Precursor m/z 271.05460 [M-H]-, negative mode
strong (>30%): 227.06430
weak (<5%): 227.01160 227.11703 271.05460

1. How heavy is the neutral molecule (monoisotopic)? 272.0619
2. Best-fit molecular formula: C14H12N2O2S
3. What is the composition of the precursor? C14H11N2O2S-
4. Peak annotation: 227.06430 C13H11N2S-
5. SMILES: Cc1cc(C)c2c(-n3cccc3)c(C(=O)O)sc2n1
6. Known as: 4,6-dimethyl-3-(1H-pyrrol-1-yl)thieno[2,3-b]pyridine-2-carboxylic acid
7. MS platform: Orbitrap ID-X
8. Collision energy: NCE 15%
